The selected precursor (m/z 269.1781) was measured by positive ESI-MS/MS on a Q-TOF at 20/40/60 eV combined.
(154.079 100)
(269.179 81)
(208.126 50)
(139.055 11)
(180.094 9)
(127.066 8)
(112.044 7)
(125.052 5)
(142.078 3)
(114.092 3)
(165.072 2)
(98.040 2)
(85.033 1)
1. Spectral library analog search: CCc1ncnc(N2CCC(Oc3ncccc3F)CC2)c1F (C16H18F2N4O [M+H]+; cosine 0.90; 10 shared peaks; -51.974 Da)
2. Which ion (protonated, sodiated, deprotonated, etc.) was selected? [M+H]+
3. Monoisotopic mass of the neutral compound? 268.1699
4. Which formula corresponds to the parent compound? C13H21FN4O
5. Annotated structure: CCc1ncnc(N2CCC(NCCO)CC2)c1F
